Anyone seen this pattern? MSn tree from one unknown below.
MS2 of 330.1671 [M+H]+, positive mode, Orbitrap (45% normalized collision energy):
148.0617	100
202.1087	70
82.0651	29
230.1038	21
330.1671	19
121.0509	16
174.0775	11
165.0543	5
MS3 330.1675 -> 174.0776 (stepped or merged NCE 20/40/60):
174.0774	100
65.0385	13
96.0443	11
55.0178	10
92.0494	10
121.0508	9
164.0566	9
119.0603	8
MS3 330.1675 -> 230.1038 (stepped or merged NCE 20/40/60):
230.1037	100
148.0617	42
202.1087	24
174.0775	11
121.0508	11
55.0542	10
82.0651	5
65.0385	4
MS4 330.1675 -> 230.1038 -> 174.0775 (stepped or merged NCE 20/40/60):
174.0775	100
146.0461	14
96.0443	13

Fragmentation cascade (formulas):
C15H20N7O2+ -(C7H12N2O2)-> C8H8N5+
C15H20N7O2+ -(C4H8N2O)-> C11H12N5O+ -(C3H4O)-> C8H8N5+
Composition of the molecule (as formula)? C15H19N7O2. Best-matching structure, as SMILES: O=C1CN(C(=O)C2CCN(c3ccc4nncn4n3)CC2)CCN1.
